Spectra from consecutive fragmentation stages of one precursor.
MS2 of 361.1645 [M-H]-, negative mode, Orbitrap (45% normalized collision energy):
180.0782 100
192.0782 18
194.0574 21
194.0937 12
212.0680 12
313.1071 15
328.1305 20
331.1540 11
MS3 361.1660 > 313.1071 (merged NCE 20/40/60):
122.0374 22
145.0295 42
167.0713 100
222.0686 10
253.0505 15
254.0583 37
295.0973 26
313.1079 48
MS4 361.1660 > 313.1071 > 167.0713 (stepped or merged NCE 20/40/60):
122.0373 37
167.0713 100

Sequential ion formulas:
C20H25O6- -(C2H8O)-> C18H17O5- -(C9H6O2)-> C9H11O3-
Elemental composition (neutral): C20H26O6
Output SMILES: COc1cc(CC(CO)c2cc(CCCO)cc(OC)c2O)ccc1O
Compound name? Tetrahydrodehydrodiconiferyl alcohol
